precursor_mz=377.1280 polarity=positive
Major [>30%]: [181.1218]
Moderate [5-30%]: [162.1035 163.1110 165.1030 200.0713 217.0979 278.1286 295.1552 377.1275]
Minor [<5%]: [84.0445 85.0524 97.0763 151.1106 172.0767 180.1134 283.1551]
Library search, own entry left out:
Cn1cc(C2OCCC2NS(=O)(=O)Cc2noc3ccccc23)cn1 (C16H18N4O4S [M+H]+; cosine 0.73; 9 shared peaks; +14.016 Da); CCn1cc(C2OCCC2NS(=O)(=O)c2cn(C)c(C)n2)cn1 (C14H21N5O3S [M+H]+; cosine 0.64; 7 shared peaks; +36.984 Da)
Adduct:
[M+H]+
Candidate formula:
C17H20N4O4S
Structural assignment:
CCn1cc(C2OCCC2NS(=O)(=O)Cc2noc3ccccc23)cn1
MS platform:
Bruker timsTOF Pro 2
CE:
20 eV
Collision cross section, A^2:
185.7
